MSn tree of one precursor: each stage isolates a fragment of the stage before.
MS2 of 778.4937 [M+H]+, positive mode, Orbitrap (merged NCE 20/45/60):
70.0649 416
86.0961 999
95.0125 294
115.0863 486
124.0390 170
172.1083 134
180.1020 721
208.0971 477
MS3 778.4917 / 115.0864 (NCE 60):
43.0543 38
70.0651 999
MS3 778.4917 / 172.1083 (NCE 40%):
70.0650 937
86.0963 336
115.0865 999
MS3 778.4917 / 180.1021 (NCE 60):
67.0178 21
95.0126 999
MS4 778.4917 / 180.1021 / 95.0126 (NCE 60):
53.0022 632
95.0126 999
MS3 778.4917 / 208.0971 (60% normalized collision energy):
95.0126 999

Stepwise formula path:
C36H64N11O8+, minus C31H53N9O7 gives C5H11N2O+
C36H64N11O8+, minus C29H50N8O6 gives C7H14N3O2+
C36H64N11O8+, minus C26H50N10O6 gives C10H14NO2+, minus C5H11N gives C5H3O2+
C36H64N11O8+, minus C25H50N10O5 gives C11H14NO3+
Formula	C36H63N11O8
Smiles	CCC(C)C(NC(=O)C(CC(C)C)NC(=O)c1ccco1)C(=O)NCC(=O)NC(CCCN=C(N)N)C(=O)NC(CC(C)C)C(=O)NC(CCCN)C(N)=O
Name	2-furoyl-LIGRLO-amide
